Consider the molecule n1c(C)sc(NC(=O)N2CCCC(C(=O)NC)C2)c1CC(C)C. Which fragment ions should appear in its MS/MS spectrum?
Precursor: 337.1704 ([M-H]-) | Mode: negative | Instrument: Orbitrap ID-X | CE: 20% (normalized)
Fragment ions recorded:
41.9979(5), 110.0602(5), 141.1022(84), 169.0792(6),
337.1691(100)
